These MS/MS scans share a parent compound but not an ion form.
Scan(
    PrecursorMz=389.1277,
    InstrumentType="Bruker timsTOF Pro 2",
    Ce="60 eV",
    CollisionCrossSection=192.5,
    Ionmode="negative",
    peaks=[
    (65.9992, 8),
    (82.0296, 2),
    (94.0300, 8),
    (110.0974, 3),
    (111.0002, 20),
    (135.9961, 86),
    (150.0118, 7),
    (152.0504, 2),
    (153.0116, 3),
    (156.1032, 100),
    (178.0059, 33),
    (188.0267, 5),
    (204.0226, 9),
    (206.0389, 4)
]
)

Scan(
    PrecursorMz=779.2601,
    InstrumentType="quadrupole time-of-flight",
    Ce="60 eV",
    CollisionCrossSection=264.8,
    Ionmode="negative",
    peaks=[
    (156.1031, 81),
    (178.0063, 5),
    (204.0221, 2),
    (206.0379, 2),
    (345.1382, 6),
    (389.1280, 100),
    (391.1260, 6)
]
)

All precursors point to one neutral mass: 390.1350 from 389.1277 as [M-H]-; 390.1337 from 779.2601 as [2M-H]-.
Which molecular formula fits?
C20H23ClN2O4
Major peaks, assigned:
from the [M-H]- precursor, 204.0226 C11H7ClNO-, 178.0059 C9H5ClNO-, 156.1032 C8H14NO2-, 111.0002 C6H4Cl-, 65.9992 C3NO-
Annotated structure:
O=C(O)CCC1CCCN(C(=O)CCc2ncc(-c3ccc(Cl)cc3)o2)C1
